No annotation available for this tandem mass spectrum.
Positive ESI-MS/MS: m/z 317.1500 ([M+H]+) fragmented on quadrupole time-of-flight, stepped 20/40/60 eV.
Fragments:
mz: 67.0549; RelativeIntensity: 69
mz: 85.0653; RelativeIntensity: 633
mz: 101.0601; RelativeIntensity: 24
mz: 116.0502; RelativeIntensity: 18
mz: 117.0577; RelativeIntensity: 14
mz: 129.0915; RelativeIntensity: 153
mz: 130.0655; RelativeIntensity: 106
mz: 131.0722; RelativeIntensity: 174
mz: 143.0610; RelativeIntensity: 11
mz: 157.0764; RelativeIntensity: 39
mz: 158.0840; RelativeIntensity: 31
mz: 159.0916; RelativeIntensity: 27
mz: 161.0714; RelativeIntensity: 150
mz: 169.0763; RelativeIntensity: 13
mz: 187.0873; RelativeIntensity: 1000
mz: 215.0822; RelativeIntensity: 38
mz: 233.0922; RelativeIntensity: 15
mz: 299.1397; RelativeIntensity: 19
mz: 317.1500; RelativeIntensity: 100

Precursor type [M+H]+; M(neutral) = 317.1500 - 1.0073 = 316.1427 Da.
Got 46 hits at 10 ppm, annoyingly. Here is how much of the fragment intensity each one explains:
C8H22FN6O4P +1.0 ppm, 91%
C17H20N2O4 +1.3 ppm, 93%
C10H17FN8O3 +6.2 ppm, 91%
Rather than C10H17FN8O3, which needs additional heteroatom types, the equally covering C17H20N2O4 is selected (+1.3 ppm, RDBE 9).
Fragment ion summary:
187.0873 C11H11N2O+, loss of C6H10O3
161.0714 C9H9N2O+, loss of C8H12O3
131.0722 C6H11O3+, loss of C11H10N2O
130.0655 C9H8N+, loss of C8H13NO4
129.0915 C7H13O2+, loss of C10H8N2O2
85.0653 C5H9O+, loss of C12H12N2O3
67.0549 C5H7+, loss of C12H14N2O4
Thus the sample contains N-[2-(1,3-oxazol-2-yl)phenyl]-2-[(oxolan-2-yl)methoxy]propanamide (C17H20N2O4), drawn as CC(OCC1CCCO1)C(=O)Nc1ccccc1-c1ncco1.
